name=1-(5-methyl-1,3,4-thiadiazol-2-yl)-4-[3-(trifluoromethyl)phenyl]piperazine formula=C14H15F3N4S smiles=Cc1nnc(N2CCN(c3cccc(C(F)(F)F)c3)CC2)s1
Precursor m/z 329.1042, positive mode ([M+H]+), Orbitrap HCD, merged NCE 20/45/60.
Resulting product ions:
MAJOR, above 30% of base peak: 142.043,329.104 | MODERATE, 5-30%: 99.001,168.060,172.037,188.068,309.098 | MINOR, below 5%: 42.034,71.990,74.006,101.017,119.073,194.078,214.084
